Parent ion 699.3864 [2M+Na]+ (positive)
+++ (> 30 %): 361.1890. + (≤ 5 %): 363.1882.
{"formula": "C21H26N2O2", "precursor_ion": "C42H52N4NaO4+", "fragments": "361.1890 C21H26N2NaO2+", "instrument": "Bruker timsTOF Pro 2", "collision_energy": "40 eV", "ccs": "273.8"}
